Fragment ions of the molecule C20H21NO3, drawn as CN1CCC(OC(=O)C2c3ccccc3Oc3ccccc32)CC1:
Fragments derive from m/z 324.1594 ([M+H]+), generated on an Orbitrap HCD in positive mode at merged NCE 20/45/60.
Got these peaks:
324.159 999 C20H22NO3+
98.096 529 C6H12N+
44.049 307 C2H6N+
181.065 273 C13H9O+
70.065 61 C4H8N+
116.107 49 C6H14NO+
55.054 30 C4H7+
